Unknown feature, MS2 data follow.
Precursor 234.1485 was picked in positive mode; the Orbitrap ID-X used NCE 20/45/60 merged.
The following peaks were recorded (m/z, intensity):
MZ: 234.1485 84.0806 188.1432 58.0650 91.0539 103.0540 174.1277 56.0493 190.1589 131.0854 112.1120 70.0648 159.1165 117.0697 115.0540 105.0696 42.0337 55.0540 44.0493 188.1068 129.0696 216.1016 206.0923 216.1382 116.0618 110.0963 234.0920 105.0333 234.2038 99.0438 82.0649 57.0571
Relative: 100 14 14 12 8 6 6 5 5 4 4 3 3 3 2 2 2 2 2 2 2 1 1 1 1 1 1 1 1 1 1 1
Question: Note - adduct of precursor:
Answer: [M+H]+
Question: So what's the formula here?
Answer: C14H19NO2
Question: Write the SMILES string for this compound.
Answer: CCN1CCC(C(=O)O)(c2ccccc2)CC1
